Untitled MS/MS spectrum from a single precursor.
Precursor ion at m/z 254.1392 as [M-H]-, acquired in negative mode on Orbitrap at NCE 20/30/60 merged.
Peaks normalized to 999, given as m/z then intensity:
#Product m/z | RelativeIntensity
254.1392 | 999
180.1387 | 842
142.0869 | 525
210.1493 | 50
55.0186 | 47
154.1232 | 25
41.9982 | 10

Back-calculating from [M-H]-, 254.1392 + 1.0073 yields a neutral mass of 255.1465 Da.
5 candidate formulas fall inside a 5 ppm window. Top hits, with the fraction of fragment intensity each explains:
C11H23F2NOS -1.4 ppm, 5%
C7H22N5O3P +1.8 ppm, 95%
C13H21NO4 -2.3 ppm, 100%
Most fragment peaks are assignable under C13H21NO4, so it is kept (-2.3 ppm, RDBE 4).
So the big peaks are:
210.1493 C12H20NO2-, loss of carbon dioxide (CO2)
180.1387 C11H18NO-, loss of C2H2O3
142.0869 C7H12NO2-, loss of C6H8O2
55.0186 C3H3O-, loss of C10H17NO3
Explained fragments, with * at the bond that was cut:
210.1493 *C1C(C)CCCN1C(=O)C1CCCOC1
142.0869 *N1CCCC(C)C1C(=O)O
So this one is 3-methyl-1-(oxane-3-carbonyl)piperidine-2-carboxylic acid, C13H21NO4, with SMILES CC1CCCN(C(=O)C2CCCOC2)C1C(=O)O.
